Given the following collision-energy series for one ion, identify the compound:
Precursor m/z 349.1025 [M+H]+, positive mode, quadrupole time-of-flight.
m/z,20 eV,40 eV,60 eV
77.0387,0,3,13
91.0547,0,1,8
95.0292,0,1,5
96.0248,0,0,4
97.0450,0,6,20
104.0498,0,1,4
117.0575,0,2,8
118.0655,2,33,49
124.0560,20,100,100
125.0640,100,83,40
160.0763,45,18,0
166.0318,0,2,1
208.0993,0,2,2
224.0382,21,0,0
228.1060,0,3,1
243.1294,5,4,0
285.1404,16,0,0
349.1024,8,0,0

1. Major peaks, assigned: 224.0382 C10H10NO3S+; 124.0560 C7H7FN+; 118.0655 C8H8N+; 97.0450 C6H6F+; 77.0387 C6H5+
2. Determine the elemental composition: C17H17FN2O3S
3. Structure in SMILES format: CC(=O)N1CCc2ccc(S(=O)(=O)Nc3ccc(F)cc3C)cc21
4. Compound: 1-acetyl-N-(4-fluoro-2-methylphenyl)-2,3-dihydro-1H-indole-6-sulfonamide
